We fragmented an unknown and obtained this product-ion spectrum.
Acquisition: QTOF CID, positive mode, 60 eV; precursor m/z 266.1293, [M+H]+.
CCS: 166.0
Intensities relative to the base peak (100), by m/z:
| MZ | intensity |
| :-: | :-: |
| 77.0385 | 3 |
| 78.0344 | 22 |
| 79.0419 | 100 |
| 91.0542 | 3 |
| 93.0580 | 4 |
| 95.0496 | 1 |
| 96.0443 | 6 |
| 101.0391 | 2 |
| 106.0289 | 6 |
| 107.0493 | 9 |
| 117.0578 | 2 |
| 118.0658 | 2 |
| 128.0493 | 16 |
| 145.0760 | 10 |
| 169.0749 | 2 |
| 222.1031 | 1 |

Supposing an [M+H]+ ion, M works out to 266.1293 - 1.0073 = 265.1220 Da.
Of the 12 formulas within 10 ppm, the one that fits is C16H15N3O (+1.9 ppm, RDBE 11).
Here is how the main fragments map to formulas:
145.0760 C9H9N2+, loss of C7H7NO
128.0493 C9H6N+, loss of C7H10N2O
106.0289 C6H4NO+, loss of C10H12N2
93.0580 C6H7N+, loss of C10H9N2O
79.0419 C5H5N+, loss of C11H11N2O
78.0344 C5H4N+, loss of C11H12N2O
Proposed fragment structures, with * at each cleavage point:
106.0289 *C(=O)c1ccncc1
93.0580 *Nc1ccc(*)cc1
79.0419 *c1ccncc1
78.0344 *c1ccncc1
Note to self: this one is CC(C)(C#N)c1ccc(NC(=O)c2ccncc2)cc1, C16H15N3O.
